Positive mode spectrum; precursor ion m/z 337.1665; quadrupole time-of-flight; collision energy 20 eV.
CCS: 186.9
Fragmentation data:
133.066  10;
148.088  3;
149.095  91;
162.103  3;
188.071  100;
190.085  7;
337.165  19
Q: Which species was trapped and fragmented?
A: [M+H]+
Q: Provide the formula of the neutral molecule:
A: C19H20N4O2
Q: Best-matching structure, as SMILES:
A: C(c1ncc(-c2ccc(OC)cc2)o1)N1CCc2cnc(C)nc2C1
Q: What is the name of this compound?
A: 5-(4-methoxyphenyl)-2-({2-methyl-5H,6H,7H,8H-pyrido[3,4-d]pyrimidin-7-yl}methyl)-1,3-oxazole
